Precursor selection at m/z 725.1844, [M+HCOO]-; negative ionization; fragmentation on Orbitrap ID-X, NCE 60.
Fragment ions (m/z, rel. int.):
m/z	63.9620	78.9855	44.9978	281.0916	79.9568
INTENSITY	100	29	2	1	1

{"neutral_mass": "680.1862", "formula": "C34H36N2O9S2", "rdbe": "18", "smiles": "COC(=O)CN(c1ccc(CN(c2ccc(OCc3ccc(C)cc3)c(C(=O)OC)c2)S(=O)(=O)Cc2ccccc2)cc1)S(C)(=O)=O", "name": "PTP1B-IN-2"}
